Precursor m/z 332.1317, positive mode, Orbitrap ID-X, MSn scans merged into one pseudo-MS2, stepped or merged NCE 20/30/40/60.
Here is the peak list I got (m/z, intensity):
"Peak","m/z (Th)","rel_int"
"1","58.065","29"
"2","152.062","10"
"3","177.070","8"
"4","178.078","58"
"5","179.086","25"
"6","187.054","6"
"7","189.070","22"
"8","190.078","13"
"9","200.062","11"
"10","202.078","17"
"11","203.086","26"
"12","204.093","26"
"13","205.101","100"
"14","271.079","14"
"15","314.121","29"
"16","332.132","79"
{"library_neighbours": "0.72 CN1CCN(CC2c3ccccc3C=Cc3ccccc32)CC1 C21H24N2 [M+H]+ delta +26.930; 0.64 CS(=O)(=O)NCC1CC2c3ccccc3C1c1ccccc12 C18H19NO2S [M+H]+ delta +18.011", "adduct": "[M+H]+", "neutral_mass": "331.1242", "formula": "C18H21NO3S", "fragments": "314.121 C18H20NO2S+, 205.101 C16H13+, 204.093 C16H12+, 178.078 C14H10+, 58.065 C3H8N+", "smiles": "c12ccccc1C(O)c1ccccc1S(=O)(=O)C2CCN(C)C", "name": "6-[2-(dimethylamino)ethyl]-6,11-dihydrodibenzo[b,e]thiepin-11-ol 5,5-dioxide"}
